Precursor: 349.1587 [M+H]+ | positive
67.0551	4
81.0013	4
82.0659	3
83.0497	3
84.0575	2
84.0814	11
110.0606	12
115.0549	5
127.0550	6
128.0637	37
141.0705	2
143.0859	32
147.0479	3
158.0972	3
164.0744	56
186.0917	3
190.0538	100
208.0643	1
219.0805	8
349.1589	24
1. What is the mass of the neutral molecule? 348.1508
2. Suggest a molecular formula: C18H24N2O3S
3. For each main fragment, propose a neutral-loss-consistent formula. 190.0538 C7H12NO3S+; 164.0744 C6H14NO2S+; 143.0859 C11H11+; 128.0637 C10H8+; 110.0606 C6H8NO+
4. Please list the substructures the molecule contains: sulfone, urea, benzene ring, pyrrolidine
5. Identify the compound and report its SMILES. CS(=O)(=O)CC1CCN(C(=O)NCC2C3Cc4ccccc4C23)C1
6. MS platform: Bruker timsTOF Pro 2
7. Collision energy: 20/40/60 eV combined
8. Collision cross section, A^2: 183.6
